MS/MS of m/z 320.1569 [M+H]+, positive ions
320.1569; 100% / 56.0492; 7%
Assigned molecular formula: C17H19F2N3O. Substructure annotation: amide; benzene ring; imidazole. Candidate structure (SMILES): C1CC(F)(F)CCC1C(=O)N1CC(n2cnc3ccccc32)C1. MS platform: Orbitrap ID-X. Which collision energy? 20% (normalized).
